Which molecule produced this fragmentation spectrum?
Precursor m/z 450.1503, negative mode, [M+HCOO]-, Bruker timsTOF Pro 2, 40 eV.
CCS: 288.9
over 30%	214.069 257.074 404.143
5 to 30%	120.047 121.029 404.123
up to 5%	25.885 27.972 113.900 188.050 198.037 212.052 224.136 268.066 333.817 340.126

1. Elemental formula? C23H23N3O2S
2. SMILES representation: Cc1ccc(C)c(Sc2ncccc2C(=O)NCCNC(=O)c2ccccc2)c1
